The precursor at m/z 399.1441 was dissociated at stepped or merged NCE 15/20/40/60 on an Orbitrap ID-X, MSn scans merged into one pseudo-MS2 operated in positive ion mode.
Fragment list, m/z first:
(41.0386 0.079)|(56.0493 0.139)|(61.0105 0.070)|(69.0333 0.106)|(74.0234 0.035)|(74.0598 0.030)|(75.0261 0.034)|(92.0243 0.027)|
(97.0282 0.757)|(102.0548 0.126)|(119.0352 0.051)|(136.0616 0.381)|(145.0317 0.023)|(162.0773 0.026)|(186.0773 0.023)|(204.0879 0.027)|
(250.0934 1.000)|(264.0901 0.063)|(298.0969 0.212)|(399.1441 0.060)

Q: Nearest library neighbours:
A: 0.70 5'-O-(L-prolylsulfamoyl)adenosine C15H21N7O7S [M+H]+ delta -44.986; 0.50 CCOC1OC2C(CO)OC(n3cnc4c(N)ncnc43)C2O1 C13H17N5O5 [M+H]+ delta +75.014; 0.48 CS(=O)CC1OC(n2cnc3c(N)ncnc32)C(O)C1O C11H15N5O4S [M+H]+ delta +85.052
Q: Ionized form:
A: [M]+
Q: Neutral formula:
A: C15H23N6O5S+
Q: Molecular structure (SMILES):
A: C[S+](CCC(N)C(=O)O)CC1OC(n2cnc3c(N)ncnc32)C(O)C1O
Q: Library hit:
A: S-adenosyl-L-methionine
Q: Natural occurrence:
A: Homo sapiens, Arabidopsis thaliana
